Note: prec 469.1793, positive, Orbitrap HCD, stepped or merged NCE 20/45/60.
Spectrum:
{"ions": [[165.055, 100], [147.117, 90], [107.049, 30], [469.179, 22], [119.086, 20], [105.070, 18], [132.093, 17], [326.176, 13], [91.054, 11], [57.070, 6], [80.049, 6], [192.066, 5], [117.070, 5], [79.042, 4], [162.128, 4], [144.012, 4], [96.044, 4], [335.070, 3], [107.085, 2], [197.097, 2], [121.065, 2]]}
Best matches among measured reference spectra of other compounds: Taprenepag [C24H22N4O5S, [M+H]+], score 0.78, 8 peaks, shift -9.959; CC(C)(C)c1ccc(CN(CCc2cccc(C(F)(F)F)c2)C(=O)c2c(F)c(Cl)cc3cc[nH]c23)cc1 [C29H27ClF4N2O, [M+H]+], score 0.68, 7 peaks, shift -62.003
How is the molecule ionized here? [M+H]+
Formulas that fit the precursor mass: C25H28N2O5S (+0.3 ppm), C22H32ClF3O3S (+1.6 ppm), C25H26ClFN4O2 (-1.7 ppm), C27H29ClO5 (+3.6 ppm), C31H23F3O (+4.1 ppm); 145 CHNOPSFCl formulas within 5 ppm
Predicted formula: C25H28N2O5S
Identify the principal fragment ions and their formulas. 326.176 C20H24NO3+; 165.055 C9H9O3+; 147.117 C11H15+; 132.093 C10H12+; 119.086 C9H11+; 107.049 C7H7O+; 105.070 C8H9+; 91.054 C7H7+
Structure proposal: CC(C)(C)c1ccc(CN(Cc2cccc(OCC(=O)O)c2)S(=O)(=O)c2cccnc2)cc1
Library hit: Evatanepag
